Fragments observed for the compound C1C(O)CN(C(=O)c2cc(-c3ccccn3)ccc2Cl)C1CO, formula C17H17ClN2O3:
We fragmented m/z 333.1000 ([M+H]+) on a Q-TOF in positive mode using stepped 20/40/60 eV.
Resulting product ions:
Ion m/z:
100.076,152.050,153.058,188.027,216.022,234.033,315.090,333.101
Rel. Int.:
9,2,21,100,76,3,6,44
CCS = 172.1
